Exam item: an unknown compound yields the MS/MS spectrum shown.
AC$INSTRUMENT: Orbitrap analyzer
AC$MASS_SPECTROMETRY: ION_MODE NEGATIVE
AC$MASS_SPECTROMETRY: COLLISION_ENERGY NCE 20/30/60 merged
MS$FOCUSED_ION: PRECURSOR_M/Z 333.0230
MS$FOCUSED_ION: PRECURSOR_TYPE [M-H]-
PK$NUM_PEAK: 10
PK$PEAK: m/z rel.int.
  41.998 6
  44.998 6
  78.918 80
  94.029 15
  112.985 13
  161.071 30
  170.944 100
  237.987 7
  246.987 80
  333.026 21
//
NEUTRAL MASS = 334.0317
DIAGNOSTIC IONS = 78.918 = bromide; 41.998 = cyanate
FORMULA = C15H15BrN2O2
GROUPS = amide; benzene ring; pyridine; aryl bromide
SMILES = C(=O)(Nc1cccnc1)C(C)(C)Oc1ccc(Br)cc1
NAME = 2-(4-bromophenoxy)-2-methyl-N-(3-pyridinyl)propanamide
